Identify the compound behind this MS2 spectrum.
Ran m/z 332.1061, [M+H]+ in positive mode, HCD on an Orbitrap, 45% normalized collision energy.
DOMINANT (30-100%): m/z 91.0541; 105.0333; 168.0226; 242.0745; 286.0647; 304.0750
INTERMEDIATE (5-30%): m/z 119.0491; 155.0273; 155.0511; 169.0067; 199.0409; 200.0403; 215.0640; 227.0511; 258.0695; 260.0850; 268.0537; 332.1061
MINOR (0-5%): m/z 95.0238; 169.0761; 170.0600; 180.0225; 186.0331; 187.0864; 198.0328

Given [M+H]+, one obtains M = 332.1061 - 1.0073 = 331.0988 Da.
Tolerance 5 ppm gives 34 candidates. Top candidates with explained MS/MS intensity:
C15H19ClFNO4 +0.5 ppm, 95%
C16H17N3O3S -0.7 ppm, 100%
C14H19FNO5P +1.0 ppm, 95%
C10H18N7O2PS +2.4 ppm, 100%
C13H15F2N3O5 +2.6 ppm, 91%
Coverage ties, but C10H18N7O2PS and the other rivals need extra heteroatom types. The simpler C16H17N3O3S is right (-0.7 ppm; RDBE 10).
Candidate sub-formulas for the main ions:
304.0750 C14H14N3O3S+, loss of ethylene (C2H4)
286.0647 C14H12N3O2S+, loss of ethanol (C2H6O)
260.0850 C13H14N3OS+, loss of C3H4O2
258.0695 C13H12N3OS+, loss of C3H6O2 (methyl acetate or propionic acid)
242.0745 C13H12N3S+, loss of C3H6O3
168.0226 C6H6N3OS+, loss of C10H12O2
119.0491 C8H7O+, loss of C8H11N3O2S
105.0333 C7H5O+, loss of C9H13N3O2S; benzoyl
91.0541 C7H7+, loss of C9H11N3O3S
Which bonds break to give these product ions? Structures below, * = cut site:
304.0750 *OC(=O)c1cnc(SC)nc1NCC(=O)c1ccccc1
286.0647 *C(=O)c1cnc(SC)nc1NCC(=O)c1ccccc1
260.0850 *c1cnc(SC)nc1NCC(=O)c1ccccc1
258.0695 *c1cnc(SC)nc1NCC(=O)c1ccccc1
Hence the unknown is CCOC(=O)c1cnc(SC)nc1NCC(=O)c1ccccc1, corresponding to C16H17N3O3S.
